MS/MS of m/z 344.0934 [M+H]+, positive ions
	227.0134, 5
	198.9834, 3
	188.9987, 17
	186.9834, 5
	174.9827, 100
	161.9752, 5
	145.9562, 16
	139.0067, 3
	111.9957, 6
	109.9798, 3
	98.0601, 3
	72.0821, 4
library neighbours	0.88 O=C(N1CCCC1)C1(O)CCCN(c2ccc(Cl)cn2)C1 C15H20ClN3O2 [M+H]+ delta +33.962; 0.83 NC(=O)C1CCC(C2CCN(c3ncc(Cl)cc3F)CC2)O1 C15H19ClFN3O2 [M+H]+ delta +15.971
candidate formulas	C15H19Cl2N3O2 (+2.0 ppm), C9H19ClF4N3O2P (+6.3 ppm), C18H15ClFN3O (-7.7 ppm), C15H14N5O3P (+7.9 ppm), C13H12F3N5O3 (-9.0 ppm); 90 CHNOPSFCl formulas within 10 ppm
formula	C15H19Cl2N3O2
groups	amide; alcohol; pyridine; piperidine; pyrrolidine; aryl chloride
smiles	O=C(N1CCCC1)C1(O)CCCN(c2ncc(Cl)cc2Cl)C1
instrument	Bruker timsTOF Pro 2
collision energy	60 eV
ccs	174.4
